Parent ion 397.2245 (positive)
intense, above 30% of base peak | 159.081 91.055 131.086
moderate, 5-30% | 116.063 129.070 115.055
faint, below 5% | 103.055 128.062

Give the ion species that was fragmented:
[M+H]+
Neutral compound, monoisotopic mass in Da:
396.2161
What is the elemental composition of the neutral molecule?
C22H28N4O3
Structure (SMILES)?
COCC(=O)Nc1c[nH]nc1C1CCCN(C(=O)c2ccc3c(c2)CCCC3)C1
Compound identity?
2-methoxy-N-{3-[1-(5,6,7,8-tetrahydronaphthalene-2-carbonyl)piperidin-3-yl]-1H-pyrazol-4-yl}acetamide
MS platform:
Bruker timsTOF Pro 2
Energy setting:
60 eV
CCS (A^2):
202.4
